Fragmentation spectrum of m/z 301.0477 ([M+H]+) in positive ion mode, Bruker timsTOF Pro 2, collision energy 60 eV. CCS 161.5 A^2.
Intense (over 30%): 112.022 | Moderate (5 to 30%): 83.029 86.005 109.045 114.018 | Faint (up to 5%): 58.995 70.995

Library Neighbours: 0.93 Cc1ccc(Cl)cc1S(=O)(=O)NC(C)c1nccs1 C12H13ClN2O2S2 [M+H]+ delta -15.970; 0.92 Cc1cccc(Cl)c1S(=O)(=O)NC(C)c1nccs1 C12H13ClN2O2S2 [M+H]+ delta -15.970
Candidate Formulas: C12H13FN2O2S2 (+0.6 ppm), C10H15F2O4PS (+2.5 ppm), C12H8ClF3N4 (+4.9 ppm); 70 CHNOPSFCl formulas within 10 ppm
Formula: C12H13FN2O2S2
Groups: sulfonamide, benzene ring, thiazole, aryl fluoride
Smiles: Cc1ccc(F)cc1S(=O)(=O)NC(C)c1nccs1
Name: 5-fluoro-2-methyl-N-[(1S)-1-(1,3-thiazol-2-yl)ethyl]benzene-1-sulfonamide
